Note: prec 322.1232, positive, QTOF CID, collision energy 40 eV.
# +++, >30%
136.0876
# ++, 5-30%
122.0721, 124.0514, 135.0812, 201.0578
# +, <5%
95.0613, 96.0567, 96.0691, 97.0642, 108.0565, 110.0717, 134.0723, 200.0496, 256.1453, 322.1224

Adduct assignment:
[M+H]+
What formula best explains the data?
C15H19N3O3S
Q: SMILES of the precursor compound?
Cc1ccc(C)c(OCc2nnc3n2CCS(=O)(=O)CC3)c1
